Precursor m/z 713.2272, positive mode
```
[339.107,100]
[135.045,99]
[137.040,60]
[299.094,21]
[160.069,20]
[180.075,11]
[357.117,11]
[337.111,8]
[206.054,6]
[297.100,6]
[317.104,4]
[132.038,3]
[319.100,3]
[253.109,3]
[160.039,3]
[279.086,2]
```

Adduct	[2M+H]+
Formula	C15H15F3N4O3
Rdbe	9
Smiles	C(F)(F)(F)c1c(NC(=O)NCc2cccc(C(=O)O)c2)cnn1CC
Instrument	Bruker timsTOF Pro 2
Collision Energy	60 eV
Ccs	249.0
